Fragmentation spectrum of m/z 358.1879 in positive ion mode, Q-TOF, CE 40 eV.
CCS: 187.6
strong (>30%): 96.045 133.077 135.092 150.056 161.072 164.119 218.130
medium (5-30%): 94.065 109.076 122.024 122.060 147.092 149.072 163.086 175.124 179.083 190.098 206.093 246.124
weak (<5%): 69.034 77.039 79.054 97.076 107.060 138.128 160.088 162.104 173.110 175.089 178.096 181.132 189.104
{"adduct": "[M+H]+", "formula": "C18H23N5O3", "groups": "amide; lactam; pyrazole", "smiles": "Cc1ocnc1CNC(=O)C1CC(=O)N(C2CC2)C1c1cnn(C)c1C"}
